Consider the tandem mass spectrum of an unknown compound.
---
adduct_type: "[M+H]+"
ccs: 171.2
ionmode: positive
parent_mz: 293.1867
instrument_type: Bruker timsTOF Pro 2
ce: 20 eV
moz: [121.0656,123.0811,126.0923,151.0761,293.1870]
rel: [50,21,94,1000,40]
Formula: C16H24N2O3
Smiles: COc1ccc(OC)c(CNC(=O)N2CCCCCC2)c1
Name: N-[(2,5-dimethoxyphenyl)methyl]azepane-1-carboxamide
